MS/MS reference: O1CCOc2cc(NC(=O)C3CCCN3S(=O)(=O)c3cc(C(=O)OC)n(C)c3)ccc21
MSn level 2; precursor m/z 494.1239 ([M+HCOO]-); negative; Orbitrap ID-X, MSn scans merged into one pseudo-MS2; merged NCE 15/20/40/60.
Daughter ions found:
strong (over 30%): 448.1181	202.0176	138.0559	124.0401	123.0324	122.0245
medium (5 to 30%): 233.0927	150.0558	149.0115	108.0454	80.0504	78.0349	67.0187	44.9976
weak (up to 5%): 239.0493	201.0665
